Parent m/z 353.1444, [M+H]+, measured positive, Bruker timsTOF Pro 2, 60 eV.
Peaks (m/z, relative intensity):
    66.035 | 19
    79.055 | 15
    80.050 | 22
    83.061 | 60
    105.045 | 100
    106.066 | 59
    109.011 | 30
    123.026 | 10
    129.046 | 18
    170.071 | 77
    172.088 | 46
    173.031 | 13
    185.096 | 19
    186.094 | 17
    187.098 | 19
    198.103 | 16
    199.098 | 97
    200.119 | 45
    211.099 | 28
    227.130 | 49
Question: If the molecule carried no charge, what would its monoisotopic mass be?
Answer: 352.1358
Question: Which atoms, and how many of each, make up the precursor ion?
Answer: C19H21N4OS+
Question: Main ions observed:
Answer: 199.098 C11H11N4+, 170.071 C10H8N3+, 105.045 C6H5N2+
Question: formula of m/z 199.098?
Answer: C11H11N4+
Question: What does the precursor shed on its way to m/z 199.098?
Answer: C8H10OS
Question: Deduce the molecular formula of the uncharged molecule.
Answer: C19H20N4OS
Question: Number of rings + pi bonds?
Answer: 12
Question: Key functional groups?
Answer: aniline nitrogen; pyridine; morpholine; thiophene; pyrimidine
Question: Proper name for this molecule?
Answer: 2-methyl-4-[6-methyl-2-(pyridin-4-yl)pyrimidin-4-yl]-6-(thiophen-3-yl)morpholine
Question: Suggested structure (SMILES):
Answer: Cc1cc(N2CC(C)OC(c3ccsc3)C2)nc(-c2ccncc2)n1
